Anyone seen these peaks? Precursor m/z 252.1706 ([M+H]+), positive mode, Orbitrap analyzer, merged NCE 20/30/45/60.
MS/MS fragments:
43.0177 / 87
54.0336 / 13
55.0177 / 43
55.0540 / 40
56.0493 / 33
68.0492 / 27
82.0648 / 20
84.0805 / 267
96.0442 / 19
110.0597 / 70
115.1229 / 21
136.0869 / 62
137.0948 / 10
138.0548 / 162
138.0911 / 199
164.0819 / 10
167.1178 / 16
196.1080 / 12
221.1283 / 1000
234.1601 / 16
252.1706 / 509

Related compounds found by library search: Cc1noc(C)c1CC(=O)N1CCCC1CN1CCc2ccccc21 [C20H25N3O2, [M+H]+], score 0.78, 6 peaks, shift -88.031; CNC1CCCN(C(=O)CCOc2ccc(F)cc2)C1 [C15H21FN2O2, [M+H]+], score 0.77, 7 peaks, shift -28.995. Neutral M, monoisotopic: 251.1634. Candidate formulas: C13H21N3O2 (-0.2 ppm), C8H22ClN7 (+3.2 ppm), C10H22FN3O3 (-4.8 ppm). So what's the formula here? C13H21N3O2. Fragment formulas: 221.1283 C12H17N2O2+; 138.0911 C8H12NO+; 84.0805 C5H10N+. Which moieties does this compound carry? amide, secondary amine, pyrrolidine. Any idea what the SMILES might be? CNCC1CCCN1C(=O)CCc1cc(C)on1.
